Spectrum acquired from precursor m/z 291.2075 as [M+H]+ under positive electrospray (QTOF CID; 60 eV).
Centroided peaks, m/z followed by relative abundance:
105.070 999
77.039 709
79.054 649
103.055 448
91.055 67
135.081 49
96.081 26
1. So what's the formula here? C17H26N2O2
2. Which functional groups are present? amide, methoxy, tertiary amine, benzene ring, piperidine
3. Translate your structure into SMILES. COc1cccc(CN2CCC(CNC(C)=O)CC2)c1C
